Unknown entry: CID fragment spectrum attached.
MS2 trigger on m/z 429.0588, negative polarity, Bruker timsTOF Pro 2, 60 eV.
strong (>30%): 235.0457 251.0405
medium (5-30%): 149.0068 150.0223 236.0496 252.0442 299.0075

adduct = [M-H]-
formula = C20H18N2O5S2
smiles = O=C(O)c1cccc(-c2nc(-c3ccc(S(=O)(=O)N4CCOCC4)cc3)cs2)c1
name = 3-{4-[4-(morpholine-4-sulfonyl)phenyl]-1,3-thiazol-2-yl}benzoic acid
